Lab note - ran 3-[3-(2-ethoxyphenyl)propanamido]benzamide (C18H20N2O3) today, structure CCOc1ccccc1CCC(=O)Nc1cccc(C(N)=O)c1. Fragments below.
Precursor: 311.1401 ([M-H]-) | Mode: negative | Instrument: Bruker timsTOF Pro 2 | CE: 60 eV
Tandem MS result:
92.051 <100%> C6H6N- | 119.051 <94%> C8H7O- | 135.056 <70%> C7H7N2O- | 175.052 <32%> C9H7N2O2- | 132.044 <9%> C8H6NO- | 93.035 <7%> C6H5O- | 117.045 <5%> C7H5N2- | 147.047 <4%> C9H7O2-
